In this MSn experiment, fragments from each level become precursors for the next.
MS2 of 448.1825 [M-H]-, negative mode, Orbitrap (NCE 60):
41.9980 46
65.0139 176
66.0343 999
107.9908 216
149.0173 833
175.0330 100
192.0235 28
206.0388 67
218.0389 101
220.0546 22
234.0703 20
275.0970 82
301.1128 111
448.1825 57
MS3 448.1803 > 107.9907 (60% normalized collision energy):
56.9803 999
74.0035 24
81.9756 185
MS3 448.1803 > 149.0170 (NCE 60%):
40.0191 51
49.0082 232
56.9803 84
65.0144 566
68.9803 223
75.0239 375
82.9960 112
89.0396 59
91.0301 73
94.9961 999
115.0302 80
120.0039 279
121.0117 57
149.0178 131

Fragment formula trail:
C24H26N5O2S- -(C17H21N3O2)-> C7H5N2S-
{"formula": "C24H27N5O2S", "smiles": "O=C(c1cc(-c2cccs2)[nH]n1)N1CCCN(C2CCN(Cc3ccccc3)C2=O)CC1", "name": "1-BENZYL-3-{4-[3-(THIOPHEN-2-YL)-1H-PYRAZOLE-5-CARBONYL]-1,4-DIAZEPAN-1-YL}PYRROLIDIN-2-ONE"}
